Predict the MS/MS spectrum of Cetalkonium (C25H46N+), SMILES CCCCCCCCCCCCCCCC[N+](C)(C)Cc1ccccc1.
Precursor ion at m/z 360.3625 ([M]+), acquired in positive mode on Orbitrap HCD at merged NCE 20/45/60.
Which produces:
High (30-100%) | 58.065 [C3H8N+] 91.054 [C7H7+] 360.362 [C25H46N+]
Mid (5-30%) | 268.299 [C18H38N+]
Low (0-5%) | 65.038
